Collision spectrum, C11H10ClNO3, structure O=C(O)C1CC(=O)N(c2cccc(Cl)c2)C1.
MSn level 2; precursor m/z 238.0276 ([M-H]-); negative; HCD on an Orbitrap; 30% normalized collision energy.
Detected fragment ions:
strong (>30%): 99.0083 [C4H3O3-] 126.0111 [C6H5ClN-] 194.0372 [C10H9ClNO-]
medium (5-30%): 67.0184 [C4H3O-] 108.0451 208.0165 [C10H7ClNO2-]
